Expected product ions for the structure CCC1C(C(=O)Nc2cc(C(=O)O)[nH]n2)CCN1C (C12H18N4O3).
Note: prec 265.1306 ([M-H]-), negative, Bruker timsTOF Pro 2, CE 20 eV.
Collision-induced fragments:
(65.015, 6) | (82.041, 6) | (155.119, 17) | (179.119, 2) | (180.115, 100) | (221.141, 37) | (265.132, 41)
